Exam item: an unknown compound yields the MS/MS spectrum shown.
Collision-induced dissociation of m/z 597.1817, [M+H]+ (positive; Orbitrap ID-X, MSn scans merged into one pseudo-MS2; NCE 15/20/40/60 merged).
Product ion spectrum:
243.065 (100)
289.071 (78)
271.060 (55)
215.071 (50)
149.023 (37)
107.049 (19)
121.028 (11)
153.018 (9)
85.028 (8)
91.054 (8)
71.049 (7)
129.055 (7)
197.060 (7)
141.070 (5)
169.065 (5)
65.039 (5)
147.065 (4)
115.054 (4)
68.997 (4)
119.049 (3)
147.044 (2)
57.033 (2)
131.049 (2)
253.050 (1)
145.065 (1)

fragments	289.071 C15H13O6+, 271.060 C15H11O5+, 243.065 C14H11O4+, 215.071 C13H11O3+, 153.018 C7H5O4+, 149.023 C8H5O3+, 121.028 C7H5O2+, 107.049 C7H7O+
formula	C27H32O15
smiles	CC1OC(OCC2OC(Oc3cc(O)cc4c3C(=O)C(O)(Cc3ccc(O)cc3)O4)C(O)C(O)C2O)C(O)C(O)C1O
